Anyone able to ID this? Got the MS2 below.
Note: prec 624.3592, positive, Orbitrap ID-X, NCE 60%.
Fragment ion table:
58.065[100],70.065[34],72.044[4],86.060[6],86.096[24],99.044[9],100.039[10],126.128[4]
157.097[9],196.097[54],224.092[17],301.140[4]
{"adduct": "[M+H]+", "precursor_ion": "C30H50N5O9+", "fragments": "86.096 C5H12N+; 70.065 C4H8N+", "formula": "C30H49N5O9", "class": "Depsipeptides", "smiles": "CCC(C)C1NC(=O)C2CCCN2C(=O)C(CC(C)C(=O)O)OC(=O)CCNC(=O)C(C)N(C)C(=O)C(C(C)C)N(C)C1=O", "name": "Destruxin D", "main_family": "Clavicipitaceae"}
